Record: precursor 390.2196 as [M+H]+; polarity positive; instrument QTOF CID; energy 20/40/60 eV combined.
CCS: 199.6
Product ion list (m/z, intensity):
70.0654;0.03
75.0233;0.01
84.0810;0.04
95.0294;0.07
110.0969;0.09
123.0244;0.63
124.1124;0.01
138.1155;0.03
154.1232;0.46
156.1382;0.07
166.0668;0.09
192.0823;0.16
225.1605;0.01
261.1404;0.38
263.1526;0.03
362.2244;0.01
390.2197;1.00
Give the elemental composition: C21H28FN3O3
SMILES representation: O=C(c1ccccc1F)N1CCN(C2CCCN(C3CCOCC3)C2=O)CC1
